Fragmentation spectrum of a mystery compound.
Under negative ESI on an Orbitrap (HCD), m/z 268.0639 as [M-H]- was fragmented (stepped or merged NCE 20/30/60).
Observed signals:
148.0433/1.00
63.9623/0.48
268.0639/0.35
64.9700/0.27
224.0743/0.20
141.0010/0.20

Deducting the [M-H]- adduct from the precursor gives 268.0639 + 1.0073 = 269.0712 Da.
Tolerance 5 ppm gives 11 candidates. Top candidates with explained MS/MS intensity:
C7H16ClN5O2S -0.5 ppm, 90%
C12H15NO4S -3.7 ppm, 100%
C16H7N5 +3.8 ppm, 0%
C8H8F5N5 +4.4 ppm, 46%
C10H9F2N5O2 -4.7 ppm, 56%
C12H15NO4S explains the most fragment signal, so it is taken as the formula (-3.7 ppm, 6 rings plus double bonds).
Which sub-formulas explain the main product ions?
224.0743 C11H14NO2S-, loss of carbon dioxide (CO2)
148.0433 C5H10NO2S-, loss of C7H4O2
141.0010 C6H5O2S-, loss of C6H9NO2
64.9700 HO2S-, loss of C12H13NO2
63.9623 O2S-, loss of C12H14NO2
These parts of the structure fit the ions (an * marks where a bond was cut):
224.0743 *c1cccc(S(=O)(=O)N2CCCCC2)c1
148.0433 *S(=O)(=O)N1CCCCC1
141.0010 *c1cccc(S(*)(=O)=O)c1
Formula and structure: C12H15NO4S; O=C(O)c1cccc(S(=O)(=O)N2CCCCC2)c1
